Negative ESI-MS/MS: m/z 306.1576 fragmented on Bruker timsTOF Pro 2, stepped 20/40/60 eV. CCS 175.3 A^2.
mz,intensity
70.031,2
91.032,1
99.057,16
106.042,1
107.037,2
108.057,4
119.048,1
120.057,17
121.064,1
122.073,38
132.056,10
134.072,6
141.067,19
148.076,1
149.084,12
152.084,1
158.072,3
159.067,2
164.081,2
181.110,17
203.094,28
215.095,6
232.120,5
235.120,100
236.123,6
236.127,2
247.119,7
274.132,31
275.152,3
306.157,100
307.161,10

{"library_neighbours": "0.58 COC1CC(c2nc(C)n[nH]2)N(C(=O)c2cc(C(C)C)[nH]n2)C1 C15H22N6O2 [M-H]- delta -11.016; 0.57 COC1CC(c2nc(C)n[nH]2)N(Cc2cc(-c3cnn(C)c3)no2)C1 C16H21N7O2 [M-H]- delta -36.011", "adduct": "[M-H]-", "neutral_mass": "307.1644", "formula": "C14H21N5O3", "fragments": "274.132 C13H16N5O2-; 235.120 C11H15N4O2-; 203.094 C10H11N4O-; 141.067 C6H9N2O2-; 122.073 C6H8N3-", "neutral_losses": "CH4O (methanol) to 274.132", "rdbe": "7", "groups": "amide, methoxy, pyrrolidine", "smiles": "COC1CC(c2nc(C)n[nH]2)N(C(=O)C2CN(C(C)=O)C2)C1"}
